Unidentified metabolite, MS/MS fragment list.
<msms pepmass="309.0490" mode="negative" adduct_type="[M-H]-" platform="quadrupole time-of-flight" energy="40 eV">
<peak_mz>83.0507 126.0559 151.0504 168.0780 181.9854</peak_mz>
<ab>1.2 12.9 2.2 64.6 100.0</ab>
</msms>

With [M-H]- as the ion type, we get M = 309.0490 + 1.0073 = 310.0563.
Formula: C12H14N4O2S2, +1.5 ppm, RDBE 8 (one of 79 candidates at 10 ppm).
Fragment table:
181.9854 C6H4N3S2-, loss of C6H9NO2
126.0559 C6H8NO2-, loss of C6H5N3S2
Q: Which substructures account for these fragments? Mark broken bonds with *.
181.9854 *Nc1nc(-c2cccs2)ns1
126.0559 *C(=O)CCCCC(N)=O
Pretty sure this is C(=O)(CCCCC(N)=O)Nc1nc(-c2cccs2)ns1 - formula checks out as C12H14N4O2S2.
